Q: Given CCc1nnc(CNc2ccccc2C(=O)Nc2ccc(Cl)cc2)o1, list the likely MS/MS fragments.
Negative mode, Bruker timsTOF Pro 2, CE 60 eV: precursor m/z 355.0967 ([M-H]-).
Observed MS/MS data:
[77.0393,20] [C6H5-]
[92.0507,9] [C6H6N-]
[97.0407,32] [C4H5N2O-]
[102.0345,8] [C7H4N-]
[103.0376,5]
[126.0116,100] [C6H5ClN-]
[151.9898,4] [C7H3ClNO-]
[156.0334,64]
CCS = 183.2
